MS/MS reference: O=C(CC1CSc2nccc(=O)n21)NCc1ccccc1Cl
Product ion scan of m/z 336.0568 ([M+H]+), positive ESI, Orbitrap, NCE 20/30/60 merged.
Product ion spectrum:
m/e,height %,Ion
67.018,3,C4H3O+
68.013,3,C3H2NO+
108.044,30,
125.015,100,C7H6Cl+
167.027,15,C7H7N2OS+
195.022,75,C8H7N2O2S+
208.052,58,C11H11ClNO+
336.057,27,C15H15ClN3O2S+
